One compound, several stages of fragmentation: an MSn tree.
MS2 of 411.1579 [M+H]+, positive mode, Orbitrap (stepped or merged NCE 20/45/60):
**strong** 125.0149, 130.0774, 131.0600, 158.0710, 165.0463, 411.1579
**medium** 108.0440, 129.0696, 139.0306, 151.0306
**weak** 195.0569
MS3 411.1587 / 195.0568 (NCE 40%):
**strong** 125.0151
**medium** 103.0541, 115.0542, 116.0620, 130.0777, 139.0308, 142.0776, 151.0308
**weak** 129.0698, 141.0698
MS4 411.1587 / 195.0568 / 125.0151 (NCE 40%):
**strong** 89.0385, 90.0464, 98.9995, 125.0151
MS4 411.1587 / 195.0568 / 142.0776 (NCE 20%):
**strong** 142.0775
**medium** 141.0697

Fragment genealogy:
C22H24ClN4O2+, minus C11H12N4O gives C11H12ClO+, minus C4H6O gives C7H6Cl+
C22H24ClN4O2+, minus C11H12N4O gives C11H12ClO+, minus ClH2O gives C11H10+
Formula: C22H23ClN4O2
Smiles: Cc1nccn1-c1ncccc1CNC(=O)C1(c2ccccc2Cl)CCOCC1
